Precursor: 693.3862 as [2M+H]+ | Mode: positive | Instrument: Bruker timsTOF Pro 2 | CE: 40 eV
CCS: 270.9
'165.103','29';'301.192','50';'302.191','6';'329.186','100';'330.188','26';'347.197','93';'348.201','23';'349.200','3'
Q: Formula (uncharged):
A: C19H26N2O4
Q: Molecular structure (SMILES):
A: CC(=O)N(C)c1ccc(NC(=O)CC2(C(=O)O)CCCCCC2)cc1
Q: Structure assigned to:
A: 1-({[4-(N-methylacetamido)phenyl]carbamoyl}methyl)cycloheptane-1-carboxylic acid
